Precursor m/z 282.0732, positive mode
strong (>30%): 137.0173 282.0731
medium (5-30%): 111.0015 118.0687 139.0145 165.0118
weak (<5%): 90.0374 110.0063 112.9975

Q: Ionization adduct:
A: [M+H]+
Q: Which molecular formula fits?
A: C12H15N3OS2
Q: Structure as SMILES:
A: O=C(Cc1cn2ccsc2n1)N1CCCSCC1
Q: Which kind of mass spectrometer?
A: Bruker timsTOF Pro 2
Q: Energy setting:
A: stepped 20/40/60 eV
Q: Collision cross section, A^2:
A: 163.6
